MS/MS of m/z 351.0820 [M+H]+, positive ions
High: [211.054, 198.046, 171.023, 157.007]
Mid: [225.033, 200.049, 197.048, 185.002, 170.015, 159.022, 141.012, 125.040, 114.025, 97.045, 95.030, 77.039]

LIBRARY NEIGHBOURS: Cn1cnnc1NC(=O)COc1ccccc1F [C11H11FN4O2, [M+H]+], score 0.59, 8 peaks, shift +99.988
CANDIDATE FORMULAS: C15H14N2O8 (-0.8 ppm), C10H15ClN6O6 (+1.6 ppm), C16H15FN2O4S (+3.0 ppm), C12H20ClN4O2PS (+4.0 ppm), C13H11FN6O5 (-7.9 ppm); 131 CHNOPSFCl formulas within 10 ppm
FORMULA: C16H15FN2O4S
SMILES: n1c(NC(=O)COc2ccccc2F)sc(C(=O)OCC=C)c1C
INSTRUMENT: Bruker timsTOF Pro 2
COLLISION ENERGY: 40 eV
CCS: 181.9
